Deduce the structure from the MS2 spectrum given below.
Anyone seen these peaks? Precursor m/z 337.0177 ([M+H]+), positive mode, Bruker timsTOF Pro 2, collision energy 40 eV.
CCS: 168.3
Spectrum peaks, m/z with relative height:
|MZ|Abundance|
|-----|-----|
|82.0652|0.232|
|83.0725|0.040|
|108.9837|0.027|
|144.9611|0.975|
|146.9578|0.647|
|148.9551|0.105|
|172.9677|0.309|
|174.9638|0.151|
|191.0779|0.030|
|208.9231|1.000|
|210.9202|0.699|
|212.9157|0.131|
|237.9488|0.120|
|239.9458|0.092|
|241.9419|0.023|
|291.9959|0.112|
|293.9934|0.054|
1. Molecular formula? C12H14Cl2N2O3S
2. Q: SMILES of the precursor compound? NC(=O)C1CCN(S(=O)(=O)c2ccc(Cl)c(Cl)c2)CC1
